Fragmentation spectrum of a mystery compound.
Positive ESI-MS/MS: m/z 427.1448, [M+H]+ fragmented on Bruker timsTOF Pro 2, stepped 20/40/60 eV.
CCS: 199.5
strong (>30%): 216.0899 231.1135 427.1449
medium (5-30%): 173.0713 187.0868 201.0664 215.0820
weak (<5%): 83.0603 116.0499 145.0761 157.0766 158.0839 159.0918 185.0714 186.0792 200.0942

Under [M+H]+, neutral M equals 427.1448 - 1.0073 = 426.1375 Da.
Formula: C21H22N4O4S, +3.2 ppm, RDBE 13 (one of 226 candidates at 10 ppm).
Main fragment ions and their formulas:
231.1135 C13H15N2O2+, loss of C8H8N2O2S
216.0899 C12H12N2O2+, loss of C9H11N2O2S
215.0820 C12H11N2O2+, loss of C9H12N2O2S
187.0868 C11H11N2O+, loss of C10H12N2O3S
116.0499 C8H6N+, loss of C13H17N3O4S
Interpreted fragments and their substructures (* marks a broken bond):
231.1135 *C(c1cc(OC)cc(OC)c1)c1nccn1C
116.0499 *Cc1ccc(C#N)cc1
Compound: COc1cc(OC)cc(C(NS(=O)(=O)Cc2ccc(C#N)cc2)c2nccn2C)c1; Formula: C21H22N4O4S
